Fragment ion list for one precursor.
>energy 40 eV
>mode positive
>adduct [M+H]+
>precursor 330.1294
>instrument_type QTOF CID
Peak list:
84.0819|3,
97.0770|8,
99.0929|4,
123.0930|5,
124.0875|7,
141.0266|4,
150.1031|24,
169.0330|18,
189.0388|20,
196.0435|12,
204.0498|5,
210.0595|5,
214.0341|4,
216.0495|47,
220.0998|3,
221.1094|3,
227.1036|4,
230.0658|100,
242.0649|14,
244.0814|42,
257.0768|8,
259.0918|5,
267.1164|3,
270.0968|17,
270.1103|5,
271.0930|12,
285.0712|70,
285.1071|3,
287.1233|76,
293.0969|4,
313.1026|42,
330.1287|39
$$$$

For [M+H]+ the neutral molecule weighs 330.1294 - 1.0073 = 329.1221.
Tolerance 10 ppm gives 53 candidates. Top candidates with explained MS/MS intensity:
C12H14F3N7O +2.8 ppm, 92%
C14H20FN3O3S +3.6 ppm, 64%
C10H19N9S2 +5.0 ppm, 65%
C15H13F2N7 +6.3 ppm, 53%
C8H21FN7O2PS +6.7 ppm, 52%
C10H19N9S2 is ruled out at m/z 287.1233, a fragment that C12H14F3N7O explains as C11H14F3N6+.
Given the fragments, C12H14F3N7O is the most plausible formula (+2.8 ppm; RDBE 8).
With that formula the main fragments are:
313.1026 C12H12F3N6O+, loss of ammonia (H3N)
287.1233 C11H14F3N6+, loss of isocyanic acid (CHNO)
285.0712 C10H8F3N6O+, loss of C2H7N
244.0814 C9H9F3N5+, loss of C3H6N2O
230.0658 C8H7F3N5+, loss of C4H8N2O
216.0495 C7H5F3N5+, loss of C5H10N2O
189.0388 C6H4F3N4+, loss of C6H11N3O
Which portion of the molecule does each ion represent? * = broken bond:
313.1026 *C(=O)N1CCCN(c2ccc3nnc(C(F)(F)F)n3n2)CC1
287.1233 *N1CCCN(c2ccc3nnc(C(F)(F)F)n3n2)CC1
189.0388 *c1ccc2nnc(C(F)(F)F)n2n1
Compound: 4-[3-(trifluoromethyl)-[1,2,4]triazolo[4,3-b]pyridazin-6-yl]-1,4-diazepane-1-carboxamide. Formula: C12H14F3N7O. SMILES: NC(=O)N1CCCN(c2ccc3nnc(C(F)(F)F)n3n2)CC1.
Heads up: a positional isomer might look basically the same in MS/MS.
